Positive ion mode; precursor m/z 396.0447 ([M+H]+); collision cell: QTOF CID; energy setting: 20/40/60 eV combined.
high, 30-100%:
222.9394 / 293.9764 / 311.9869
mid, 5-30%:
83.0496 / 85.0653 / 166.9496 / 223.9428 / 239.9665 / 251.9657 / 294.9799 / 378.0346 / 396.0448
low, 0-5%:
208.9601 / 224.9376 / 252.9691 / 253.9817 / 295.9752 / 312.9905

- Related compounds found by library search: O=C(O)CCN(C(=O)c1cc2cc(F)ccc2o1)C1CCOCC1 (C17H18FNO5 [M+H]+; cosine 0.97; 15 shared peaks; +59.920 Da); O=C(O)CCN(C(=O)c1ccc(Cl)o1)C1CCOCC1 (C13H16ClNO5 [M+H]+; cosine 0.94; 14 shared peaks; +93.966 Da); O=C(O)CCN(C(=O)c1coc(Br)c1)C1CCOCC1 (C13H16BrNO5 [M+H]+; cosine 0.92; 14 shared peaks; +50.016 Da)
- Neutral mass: 395.0368
- Which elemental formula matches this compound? C17H18BrNO5
- Fragment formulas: 311.9869 C12H11BrNO4+; 293.9764 C12H9BrNO3+; 251.9657 C10H7BrNO2+; 222.9394 C9H4BrO2+; 166.9496 C7H4Br+
- What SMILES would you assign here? OC(=O)CCN(C(=O)c1cc2cc(Br)ccc2o1)C1CCOCC1
- Name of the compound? 3-[1-(5-bromo-1-benzofuran-2-yl)-N-(oxan-4-yl)formamido]propanoic acid
